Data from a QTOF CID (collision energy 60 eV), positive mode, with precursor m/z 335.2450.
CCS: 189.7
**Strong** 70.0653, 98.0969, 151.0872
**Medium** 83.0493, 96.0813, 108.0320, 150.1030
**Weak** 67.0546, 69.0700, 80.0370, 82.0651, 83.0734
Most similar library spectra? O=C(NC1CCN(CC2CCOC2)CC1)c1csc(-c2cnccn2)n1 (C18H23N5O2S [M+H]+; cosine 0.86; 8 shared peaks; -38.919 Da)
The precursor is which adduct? [M+H]+
Monoisotopic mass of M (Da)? 334.2369
Q: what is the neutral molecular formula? C18H30N4O2
Annotate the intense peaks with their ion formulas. 151.0872 C8H11N2O+, 150.1030 C8H12N3+, 98.0969 C6H12N+, 96.0813 C6H10N+, 70.0653 C4H8N+
What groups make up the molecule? amide, tertiary amine, piperidine, pyrazole
Proposed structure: CC(C)Cc1cc(C(=O)NC2CCN(CC3CCOC3)CC2)[nH]n1
